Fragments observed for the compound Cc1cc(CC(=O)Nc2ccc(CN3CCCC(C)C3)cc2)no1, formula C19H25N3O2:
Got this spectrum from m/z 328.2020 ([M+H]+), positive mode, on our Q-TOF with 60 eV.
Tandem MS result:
pk 77.039 8 = C6H5+; pk 79.055 6 = C6H7+; pk 96.045 5 = C5H6NO+; pk 106.066 100 = C7H8N+; pk 107.050 2; pk 132.044 2 = C8H6NO+
CCS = 191.8
